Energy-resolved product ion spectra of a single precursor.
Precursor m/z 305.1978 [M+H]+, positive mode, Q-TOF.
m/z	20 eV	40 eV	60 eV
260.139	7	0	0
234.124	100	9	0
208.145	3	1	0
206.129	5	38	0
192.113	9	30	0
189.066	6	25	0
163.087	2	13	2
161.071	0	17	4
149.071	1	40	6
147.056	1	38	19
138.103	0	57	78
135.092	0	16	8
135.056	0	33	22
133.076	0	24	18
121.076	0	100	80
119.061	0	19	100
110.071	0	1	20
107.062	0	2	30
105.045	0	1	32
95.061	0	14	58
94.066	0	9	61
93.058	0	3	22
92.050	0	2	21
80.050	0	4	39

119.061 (C7H7N2+) becomes the base peak at high energy, while 234.124 (C12H16N3O2+) holds that role at low energy.
Main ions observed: 234.124 C12H16N3O2+; 206.129 C11H16N3O+; 192.113 C10H14N3O+; 189.066 C10H9N2O2+; 163.087 C9H11N2O+; 161.071 C9H9N2O+; 149.071 C8H9N2O+; 147.056 C8H7N2O+. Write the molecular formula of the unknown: C16H24N4O2. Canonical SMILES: C=C(C)CNC(=O)C1CCC(=O)N(CC)C1c1cnn(C)c1. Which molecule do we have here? 1-ethyl-2-(1-methyl-1H-pyrazol-4-yl)-N-(2-methylprop-2-en-1-yl)-6-oxopiperidine-3-carboxamide.
